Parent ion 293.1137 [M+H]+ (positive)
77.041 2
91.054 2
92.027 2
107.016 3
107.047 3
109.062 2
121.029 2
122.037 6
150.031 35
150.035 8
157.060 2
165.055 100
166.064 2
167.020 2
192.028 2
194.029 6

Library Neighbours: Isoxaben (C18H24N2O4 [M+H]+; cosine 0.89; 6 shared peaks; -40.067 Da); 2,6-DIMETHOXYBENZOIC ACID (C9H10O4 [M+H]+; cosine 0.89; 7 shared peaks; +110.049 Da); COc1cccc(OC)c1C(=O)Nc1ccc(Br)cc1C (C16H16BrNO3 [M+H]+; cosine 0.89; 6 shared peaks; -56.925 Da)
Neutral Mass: 292.1059
Candidate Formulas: C15H20N2S2 (-1.3 ppm), C10H12F4N6 (+1.6 ppm), C14H16N2O5 (+1.7 ppm), C14H16F4O2 (-7.6 ppm); 35 CHNOPSFCl formulas within 10 ppm
Formula: C14H16N2O5
Smiles: COc1cccc(OC)c1C(=O)NC1CCC(=O)NC1=O
Instrument: Bruker timsTOF Pro 2
Collision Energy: 40 eV
Ccs: 163.3
